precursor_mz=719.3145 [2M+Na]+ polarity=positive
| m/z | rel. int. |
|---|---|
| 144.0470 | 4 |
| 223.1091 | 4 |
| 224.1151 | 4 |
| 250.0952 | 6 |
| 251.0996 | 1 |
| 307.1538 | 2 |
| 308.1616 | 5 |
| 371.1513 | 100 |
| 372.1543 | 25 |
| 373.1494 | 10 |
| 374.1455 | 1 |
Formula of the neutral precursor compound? C17H24N4O2S
Structure, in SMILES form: c1(NC(=O)NC(C)CS(C)=O)cc(C)n(-c2cc(C)cc(C)c2)n1
Compound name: 1-[1-(3,5-dimethylphenyl)-5-methyl-1H-pyrazol-3-yl]-3-(1-methanesulfinylpropan-2-yl)urea
MS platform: Bruker timsTOF Pro 2
Collision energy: 40 eV
CCS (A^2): 288.4
